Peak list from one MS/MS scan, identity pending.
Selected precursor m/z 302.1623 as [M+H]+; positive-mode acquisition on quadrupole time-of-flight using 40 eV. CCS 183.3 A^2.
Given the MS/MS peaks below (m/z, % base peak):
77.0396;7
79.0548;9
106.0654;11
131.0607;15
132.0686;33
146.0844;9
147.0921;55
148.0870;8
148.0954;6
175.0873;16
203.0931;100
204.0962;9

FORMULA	C15H19N5O2
GROUPS	amide, pyrazole
NAME	1',3',5'-trimethyl-N-[(1R,5S,6R)-3-oxabicyclo[3.1.0]hexan-6-yl]-1H,1'H-[3,4'-bipyrazole]-5-carboxamide
SMILES	Cc1nn(C)c(C)c1-c1cc(C(=O)NC2C3COCC32)[nH]n1
